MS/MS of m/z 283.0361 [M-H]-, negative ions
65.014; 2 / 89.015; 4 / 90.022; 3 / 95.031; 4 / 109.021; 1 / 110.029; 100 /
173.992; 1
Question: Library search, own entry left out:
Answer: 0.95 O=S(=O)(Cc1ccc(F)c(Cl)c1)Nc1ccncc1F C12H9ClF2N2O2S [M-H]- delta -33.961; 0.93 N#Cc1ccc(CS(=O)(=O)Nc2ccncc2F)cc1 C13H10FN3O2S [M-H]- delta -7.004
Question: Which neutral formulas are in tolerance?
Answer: C12H10F2N2O2S (+1.0 ppm), C17H13ClS (+2.6 ppm), C7H5F5N6O (-4.0 ppm), C12H7F3N2O3 (+8.8 ppm); 50 CHNOPSFCl formulas within 10 ppm
Question: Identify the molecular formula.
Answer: C12H10F2N2O2S
Question: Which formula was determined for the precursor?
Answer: C12H9F2N2O2S-
Question: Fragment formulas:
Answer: 95.031 C6H4F-, 90.022 C5H2N2-, 89.015 C5HN2-
Question: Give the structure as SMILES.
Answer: O=S(=O)(Cc1cccc(F)c1)Nc1ccncc1F
Question: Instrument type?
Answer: Bruker timsTOF Pro 2
Question: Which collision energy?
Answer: 40 eV
Question: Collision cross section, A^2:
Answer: 155.2
